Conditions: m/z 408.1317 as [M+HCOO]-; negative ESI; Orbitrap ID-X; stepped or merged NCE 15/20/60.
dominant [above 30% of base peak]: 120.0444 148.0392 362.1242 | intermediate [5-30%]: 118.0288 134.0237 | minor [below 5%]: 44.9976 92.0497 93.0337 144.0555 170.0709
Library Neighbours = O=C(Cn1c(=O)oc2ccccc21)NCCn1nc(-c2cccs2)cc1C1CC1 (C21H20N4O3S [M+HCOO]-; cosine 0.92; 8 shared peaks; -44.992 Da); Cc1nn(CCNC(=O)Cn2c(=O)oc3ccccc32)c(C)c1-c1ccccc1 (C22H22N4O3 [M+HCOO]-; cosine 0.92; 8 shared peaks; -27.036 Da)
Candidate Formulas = C19H17N5O3 (+1.0 ppm), C12H23ClN7O2P (-1.2 ppm), C12H23F2NO9 (-1.6 ppm), C10H27FN5O2PS2 (+2.0 ppm); 42 CHNOPSFCl formulas within 5 ppm
Formula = C19H17N5O3
Smiles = Cn1nc(-c2cccnc2)cc1CNC(=O)Cn1c(=O)oc2ccccc21
